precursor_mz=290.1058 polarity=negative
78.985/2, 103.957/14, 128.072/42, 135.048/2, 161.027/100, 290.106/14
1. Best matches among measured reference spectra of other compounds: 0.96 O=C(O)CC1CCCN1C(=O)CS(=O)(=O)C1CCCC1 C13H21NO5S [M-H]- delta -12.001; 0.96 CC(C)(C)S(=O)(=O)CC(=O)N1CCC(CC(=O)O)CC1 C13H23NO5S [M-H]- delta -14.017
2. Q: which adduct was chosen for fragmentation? [M-H]-
3. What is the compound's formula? C12H21NO5S
4. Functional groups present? carboxylic acid, amide, sulfone, piperidine
5. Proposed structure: CC(C)CS(=O)(=O)CC(=O)N1CCCC(C(=O)O)C1
6. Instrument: Bruker timsTOF Pro 2
7. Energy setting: stepped 20/40/60 eV
8. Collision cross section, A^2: 164.2
